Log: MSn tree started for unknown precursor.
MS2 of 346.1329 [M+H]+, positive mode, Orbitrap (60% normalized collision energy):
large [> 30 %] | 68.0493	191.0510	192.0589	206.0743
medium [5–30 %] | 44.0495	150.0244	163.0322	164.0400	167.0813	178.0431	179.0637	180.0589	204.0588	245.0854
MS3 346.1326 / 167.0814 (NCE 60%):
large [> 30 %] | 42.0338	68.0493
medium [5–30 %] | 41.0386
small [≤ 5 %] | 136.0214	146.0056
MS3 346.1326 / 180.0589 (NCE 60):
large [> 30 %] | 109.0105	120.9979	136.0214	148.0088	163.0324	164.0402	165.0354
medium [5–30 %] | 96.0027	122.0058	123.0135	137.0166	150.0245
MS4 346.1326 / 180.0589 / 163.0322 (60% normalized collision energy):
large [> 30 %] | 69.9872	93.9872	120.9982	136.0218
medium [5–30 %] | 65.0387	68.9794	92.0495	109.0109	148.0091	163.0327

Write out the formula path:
C16H20N5O2S+, minus C8H9N3S gives C8H11N2O2+
C16H20N5O2S+, minus C8H10N2O2 gives C8H10N3S+, minus H3N gives C8H7N2S+
FORMULA: C16H19N5O2S
SMILES: CCc1cc2c(N3CCN4C(=O)N(CC)C(=O)C4C3)ncnc2s1
